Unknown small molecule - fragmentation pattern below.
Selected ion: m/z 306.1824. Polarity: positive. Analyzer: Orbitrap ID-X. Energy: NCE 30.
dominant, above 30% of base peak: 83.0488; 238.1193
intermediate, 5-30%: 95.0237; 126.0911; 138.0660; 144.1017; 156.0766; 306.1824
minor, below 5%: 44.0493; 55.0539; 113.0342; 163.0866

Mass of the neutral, [M+H]+ basis: 306.1824 - 1.0073 = 305.1751 Da
7 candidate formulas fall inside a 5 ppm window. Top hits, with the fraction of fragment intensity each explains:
C13H24FN3O4 +0.1 ppm, 84%
C14H28NO4P -1.5 ppm, 79%
C9H23N9OS +1.6 ppm, 89%
C16H23N3O3 +3.9 ppm, 100%
C14H25F2N3S +4.6 ppm, 52%
A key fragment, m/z 144.1017, matches C7H14NO2+ derived from C16H23N3O3 and has no counterpart in C9H23N9OS.
C16H23N3O3 accounts for the largest share of fragment intensity and is selected (+3.9 ppm, RDBE 7).
Observed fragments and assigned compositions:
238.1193 C11H16N3O3+, loss of C5H8
163.0866 C9H11N2O+, loss of C7H13NO2
144.1017 C7H14NO2+, loss of C9H10N2O
138.0660 C6H8N3O+, loss of C10H16O2
126.0911 C7H12NO+, loss of C9H12N2O2
95.0237 C4H3N2O+, loss of C12H21NO2
83.0488 C5H7O+, loss of C11H17N3O2
For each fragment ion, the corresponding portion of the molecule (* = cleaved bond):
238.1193 *n1nccc1C(=O)N1CCOCC12CCOC2
163.0866 *C(=O)c1ccnn1C1CCCC1
144.1017 *N1CCOCC12CCOC2
95.0237 *C(=O)c1ccnn1*
Match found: C16H23N3O3 / O=C(c1ccnn1C1CCCC1)N1CCOCC12CCOC2
